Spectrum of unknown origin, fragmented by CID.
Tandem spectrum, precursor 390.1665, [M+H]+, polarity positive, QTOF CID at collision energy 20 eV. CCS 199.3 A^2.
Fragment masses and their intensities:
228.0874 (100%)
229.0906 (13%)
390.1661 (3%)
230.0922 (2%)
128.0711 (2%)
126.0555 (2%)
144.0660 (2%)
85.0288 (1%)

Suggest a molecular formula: C19H23N3O6. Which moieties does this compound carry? carboxylic acid, amide, benzene ring, morpholine. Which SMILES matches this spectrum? CCOc1ccc(-c2noc(CCC(=O)N3CCOC(CC(=O)O)C3)n2)cc1.
